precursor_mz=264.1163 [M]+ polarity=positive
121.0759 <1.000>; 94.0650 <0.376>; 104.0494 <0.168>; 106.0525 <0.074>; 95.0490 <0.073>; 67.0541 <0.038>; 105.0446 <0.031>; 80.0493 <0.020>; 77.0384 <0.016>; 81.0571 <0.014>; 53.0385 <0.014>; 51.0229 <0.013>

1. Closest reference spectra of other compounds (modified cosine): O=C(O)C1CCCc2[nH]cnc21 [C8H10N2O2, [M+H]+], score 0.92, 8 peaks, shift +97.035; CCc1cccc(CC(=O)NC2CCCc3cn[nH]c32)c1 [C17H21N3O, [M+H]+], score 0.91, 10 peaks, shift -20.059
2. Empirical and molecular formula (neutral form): C13H18N3OS+
3. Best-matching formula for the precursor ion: C13H18N3OS+
4. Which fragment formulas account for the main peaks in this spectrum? 121.0759 C7H9N2+; 106.0525 C6H6N2+; 105.0446 C6H5N2+; 104.0494 C7H6N+; 94.0650 C6H8N+
5. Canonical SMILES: Cc1ccc(C[n+]2csc(CCO)c2C)c(N)n1
6. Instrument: Orbitrap ID-X
7. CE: NCE 60
